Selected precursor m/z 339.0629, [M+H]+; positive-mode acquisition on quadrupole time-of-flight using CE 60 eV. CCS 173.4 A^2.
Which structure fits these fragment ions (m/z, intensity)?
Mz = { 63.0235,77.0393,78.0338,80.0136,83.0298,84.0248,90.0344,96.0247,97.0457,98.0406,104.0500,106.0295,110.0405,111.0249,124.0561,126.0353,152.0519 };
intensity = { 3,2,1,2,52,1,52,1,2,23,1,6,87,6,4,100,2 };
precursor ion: C12H14F3N2O4S+
fragments: 124.0561 C7H7FN+, 110.0405 C6H5FN+, 90.0344 C3H5FNO+, 83.0298 C2H5F2O+
formula: C12H13F3N2O4S
groups: amide; sulfonamide; benzene ring; aryl fluoride
name: N-(4-{[3-(difluoromethoxy)azetidin-1-yl]sulfonyl}-2-fluorophenyl)acetamide
smiles: CC(=O)Nc1ccc(S(=O)(=O)N2CC(OC(F)F)C2)cc1F
